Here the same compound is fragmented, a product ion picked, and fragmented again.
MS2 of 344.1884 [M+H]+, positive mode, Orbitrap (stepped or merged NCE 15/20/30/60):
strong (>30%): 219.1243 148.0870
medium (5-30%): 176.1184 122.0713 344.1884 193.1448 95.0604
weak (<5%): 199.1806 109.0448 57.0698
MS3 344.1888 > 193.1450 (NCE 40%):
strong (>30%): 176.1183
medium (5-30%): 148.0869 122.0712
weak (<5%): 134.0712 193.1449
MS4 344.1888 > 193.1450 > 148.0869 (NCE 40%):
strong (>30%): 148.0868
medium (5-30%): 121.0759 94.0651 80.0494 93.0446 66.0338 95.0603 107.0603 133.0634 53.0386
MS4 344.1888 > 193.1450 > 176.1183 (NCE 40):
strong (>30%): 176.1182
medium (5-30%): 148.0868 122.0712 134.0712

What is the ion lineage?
C18H23FN5O+ -(C8H6FNO)-> C10H17N4+ -(C2H7N)-> C8H10N3+
C18H23FN5O+ -(C8H6FNO)-> C10H17N4+ -(H3N)-> C10H14N3+
Candidate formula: C18H22FN5O
Canonical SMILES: Cc1ccc(N2CCCC(NC(=O)NCc3cccc(F)c3)C2)nn1
